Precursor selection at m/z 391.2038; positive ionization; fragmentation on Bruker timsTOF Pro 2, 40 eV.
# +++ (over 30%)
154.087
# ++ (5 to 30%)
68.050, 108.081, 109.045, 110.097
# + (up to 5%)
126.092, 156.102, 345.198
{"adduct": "[M+H]+", "neutral_mass": "390.1955", "candidate_formulas": "C21H27FN2O4 (+2.7 ppm), C14H30N8OS2 (-4.8 ppm), C11H29Cl2FN10 (+7.0 ppm); 81 CHNOPSFCl formulas within 10 ppm", "formula": "C21H27FN2O4", "fragments": "154.087 C8H12NO2+; 110.097 C7H12N+; 108.081 C7H10N+", "diagnostic_ions": "109.045 = fluorobenzyl", "groups": "carboxylic acid, amide, tertiary amine, benzene ring, piperidine, pyrrolidine, aryl fluoride", "name": "1-cyclopropyl-5-{4-[(4-fluorophenyl)methoxy]piperidine-1-carbonyl}pyrrolidine-2-carboxylic acid", "smiles": "O=C(O)C1CCC(C(=O)N2CCC(OCc3ccc(F)cc3)CC2)N1C1CC1"}
